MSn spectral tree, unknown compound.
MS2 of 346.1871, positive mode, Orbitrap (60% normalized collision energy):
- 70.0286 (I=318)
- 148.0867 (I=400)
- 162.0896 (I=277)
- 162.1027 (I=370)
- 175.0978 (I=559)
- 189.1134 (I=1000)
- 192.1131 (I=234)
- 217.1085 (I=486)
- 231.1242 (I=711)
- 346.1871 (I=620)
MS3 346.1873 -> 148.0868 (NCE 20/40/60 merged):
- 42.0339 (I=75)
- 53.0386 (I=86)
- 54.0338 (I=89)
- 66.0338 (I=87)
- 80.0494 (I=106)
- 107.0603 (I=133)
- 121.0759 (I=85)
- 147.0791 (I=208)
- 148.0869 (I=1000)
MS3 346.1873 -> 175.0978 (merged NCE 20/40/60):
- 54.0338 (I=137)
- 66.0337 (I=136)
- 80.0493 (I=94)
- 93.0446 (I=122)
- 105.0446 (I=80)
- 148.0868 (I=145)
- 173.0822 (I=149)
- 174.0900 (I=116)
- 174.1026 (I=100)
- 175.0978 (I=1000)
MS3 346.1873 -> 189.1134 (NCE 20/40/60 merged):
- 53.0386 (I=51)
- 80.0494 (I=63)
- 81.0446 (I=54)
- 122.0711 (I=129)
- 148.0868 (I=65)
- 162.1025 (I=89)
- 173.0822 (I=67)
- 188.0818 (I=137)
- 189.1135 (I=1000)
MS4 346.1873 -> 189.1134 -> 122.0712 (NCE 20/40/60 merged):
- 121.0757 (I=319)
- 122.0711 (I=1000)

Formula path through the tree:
C17H24N5O3+ -(C9H14N2O3)-> C8H10N3+
C17H24N5O3+ -(C8H13NO3)-> C9H11N4+
C17H24N5O3+ -(C7H11NO3)-> C10H13N4+
Q: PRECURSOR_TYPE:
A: [M+H]+
Q: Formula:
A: C17H23N5O3
Q: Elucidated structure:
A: Cc1cc(N2CCOC(C(=O)N3CCOCC3)C2)n2nc(C)cc2n1
